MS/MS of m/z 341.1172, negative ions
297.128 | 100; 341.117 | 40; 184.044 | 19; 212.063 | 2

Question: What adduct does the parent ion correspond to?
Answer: [M-H]-
Question: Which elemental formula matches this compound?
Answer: C15H22N2O5S
Question: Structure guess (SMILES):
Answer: N(C(=O)c1ccc(S(=O)(=O)N(C)C)cc1)C(C(=O)O)C(C)(C)C
Question: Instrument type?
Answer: Bruker timsTOF Pro 2
Question: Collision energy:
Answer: 20 eV
Question: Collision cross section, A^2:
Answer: 187.4
